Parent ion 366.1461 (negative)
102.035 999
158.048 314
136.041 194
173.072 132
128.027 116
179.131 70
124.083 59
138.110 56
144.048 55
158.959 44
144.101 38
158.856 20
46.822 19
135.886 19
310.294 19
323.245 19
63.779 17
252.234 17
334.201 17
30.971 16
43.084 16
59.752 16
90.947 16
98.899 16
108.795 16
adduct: [M-H]-
formula: C20H21N3O4
precursor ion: C20H20N3O4-
fragments: 173.072 C10H9N2O-, 102.035 C7H4N-
smiles: O(C)c1cc(C)c(NC(=O)Cc2nn(C)c(=O)c3ccccc23)cc1OC
instrument: Bruker timsTOF Pro 2
collision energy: 60 eV
ccs: 203.2
